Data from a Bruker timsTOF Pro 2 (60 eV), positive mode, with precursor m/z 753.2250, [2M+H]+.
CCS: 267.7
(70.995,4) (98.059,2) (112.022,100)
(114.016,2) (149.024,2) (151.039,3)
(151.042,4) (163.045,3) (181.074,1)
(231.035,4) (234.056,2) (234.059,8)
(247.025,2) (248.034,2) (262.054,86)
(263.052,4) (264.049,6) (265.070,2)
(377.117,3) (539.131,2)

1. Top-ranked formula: C18H20N2O5S
2. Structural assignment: COc1cc(C(=O)N2CCCC2C(=O)O)ccc1OCc1csc(C)n1
